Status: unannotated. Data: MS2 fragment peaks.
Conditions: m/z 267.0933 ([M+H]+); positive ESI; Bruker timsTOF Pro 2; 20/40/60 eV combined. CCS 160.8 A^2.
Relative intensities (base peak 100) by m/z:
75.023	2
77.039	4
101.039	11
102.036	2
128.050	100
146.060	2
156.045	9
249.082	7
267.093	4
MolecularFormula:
C16H11FN2O
Best-matching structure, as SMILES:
c1cc2ccccc2c(C(=O)Nc2ccc(F)cc2)n1
